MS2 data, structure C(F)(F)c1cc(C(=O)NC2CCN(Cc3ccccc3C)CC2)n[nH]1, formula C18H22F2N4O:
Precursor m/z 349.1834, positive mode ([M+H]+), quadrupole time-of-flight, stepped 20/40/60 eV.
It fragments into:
77.039,98 C6H5+ / 79.054,90 C6H7+ / 82.065,30 C5H8N+ / 103.055,71 C8H7+ / 105.070,999 C8H9+ / 188.143,44 C13H18N+ / 349.184,655 C18H23F2N4O+
